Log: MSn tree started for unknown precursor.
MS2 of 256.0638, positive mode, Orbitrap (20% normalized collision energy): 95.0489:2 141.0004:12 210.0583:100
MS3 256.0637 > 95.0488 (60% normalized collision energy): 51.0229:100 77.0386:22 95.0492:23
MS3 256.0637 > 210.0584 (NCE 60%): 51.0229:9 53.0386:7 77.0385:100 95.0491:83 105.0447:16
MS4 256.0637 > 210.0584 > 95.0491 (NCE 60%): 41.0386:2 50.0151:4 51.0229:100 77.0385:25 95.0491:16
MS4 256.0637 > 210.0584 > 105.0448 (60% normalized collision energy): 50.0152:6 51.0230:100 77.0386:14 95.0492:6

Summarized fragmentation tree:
C11H14NO4S+ -(CH2O2)-> C10H12NO2S+
What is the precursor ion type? [M+H]+
What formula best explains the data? C11H13NO4S
Q: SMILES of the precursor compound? C(=O)(O)C1CCCN1S(=O)(=O)c1ccccc1
